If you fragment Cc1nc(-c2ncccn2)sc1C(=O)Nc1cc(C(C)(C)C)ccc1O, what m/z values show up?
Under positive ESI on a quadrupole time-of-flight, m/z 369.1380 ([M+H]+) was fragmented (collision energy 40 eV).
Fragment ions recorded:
#mass/charge	int	ion
106.0403	0.03
134.0719	0.02
137.0172	0.02
176.0281	0.04	C8H6N3S+
177.0359	0.17
178.0436	1.00	C8H8N3S+
204.0230	0.23	C9H6N3OS+
295.0569	0.09
312.0676	0.02	C15H12N4O2S+
313.0758	0.23	C15H13N4O2S+
369.1386	0.15	C19H21N4O2S+
